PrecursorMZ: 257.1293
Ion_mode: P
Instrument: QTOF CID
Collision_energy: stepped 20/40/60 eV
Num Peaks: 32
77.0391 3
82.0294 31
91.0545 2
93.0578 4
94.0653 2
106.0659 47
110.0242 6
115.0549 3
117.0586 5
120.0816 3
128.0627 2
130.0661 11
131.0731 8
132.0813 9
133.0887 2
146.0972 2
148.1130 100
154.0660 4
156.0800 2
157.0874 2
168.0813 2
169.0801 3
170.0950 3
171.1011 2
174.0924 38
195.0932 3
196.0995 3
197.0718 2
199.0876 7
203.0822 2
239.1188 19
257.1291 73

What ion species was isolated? [M+H]+
Computed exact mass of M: 256.1212
Precursor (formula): C15H17N2O2+
Neutral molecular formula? C15H16N2O2
How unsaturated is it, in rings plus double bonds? 9
Which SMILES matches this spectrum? CC1(C)Cc2ccccc2N1C(=O)Cc1ccon1
